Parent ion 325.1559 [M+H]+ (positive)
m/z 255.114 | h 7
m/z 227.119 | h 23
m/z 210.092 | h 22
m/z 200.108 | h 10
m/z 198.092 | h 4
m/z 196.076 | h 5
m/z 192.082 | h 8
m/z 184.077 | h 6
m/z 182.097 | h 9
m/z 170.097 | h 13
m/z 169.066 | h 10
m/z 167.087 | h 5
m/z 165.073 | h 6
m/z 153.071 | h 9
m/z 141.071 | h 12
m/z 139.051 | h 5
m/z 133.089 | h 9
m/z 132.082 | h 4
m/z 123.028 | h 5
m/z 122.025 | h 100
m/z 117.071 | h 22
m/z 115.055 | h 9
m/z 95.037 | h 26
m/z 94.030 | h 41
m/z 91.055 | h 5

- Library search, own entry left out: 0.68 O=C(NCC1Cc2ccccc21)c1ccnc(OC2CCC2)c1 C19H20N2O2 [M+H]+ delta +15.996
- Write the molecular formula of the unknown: C19H20N2O3
- Key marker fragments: 91.055 = benzyl/tropylium
- Please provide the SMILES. O=C(NCC1Cc2ccccc21)c1ccnc(OC2CCOC2)c1
- MS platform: Bruker timsTOF Pro 2
- CE: 40 eV
- CCS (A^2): 181.4
